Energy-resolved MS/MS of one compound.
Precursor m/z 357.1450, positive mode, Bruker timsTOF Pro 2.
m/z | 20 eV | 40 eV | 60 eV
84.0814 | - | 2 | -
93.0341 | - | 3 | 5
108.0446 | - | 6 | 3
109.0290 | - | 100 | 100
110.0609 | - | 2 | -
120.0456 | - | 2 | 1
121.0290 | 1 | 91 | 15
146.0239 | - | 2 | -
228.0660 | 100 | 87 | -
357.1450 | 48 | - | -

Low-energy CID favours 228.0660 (C13H10NO3+), whereas high-energy CID favours 109.0290 (C6H5O2+).
1. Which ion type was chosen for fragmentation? [M+H]+
2. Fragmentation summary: 228.0660 C13H10NO3+; 121.0290 C7H5O2+; 109.0290 C6H5O2+
3. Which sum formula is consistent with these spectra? C19H20N2O5
4. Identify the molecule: 1-[4-(5-methylfuran-2-amido)benzoyl]piperidine-4-carboxylic acid
5. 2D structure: OC(=O)C1CCN(C(=O)c2ccc(NC(=O)c3ccc(C)o3)cc2)CC1
